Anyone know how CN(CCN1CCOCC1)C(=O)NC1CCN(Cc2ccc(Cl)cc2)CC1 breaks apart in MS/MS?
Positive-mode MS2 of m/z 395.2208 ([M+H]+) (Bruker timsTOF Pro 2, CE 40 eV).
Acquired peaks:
114.092 (138), 125.016 (999), 145.134 (41), 208.089 (249), 251.095 (299), 308.153 (20)
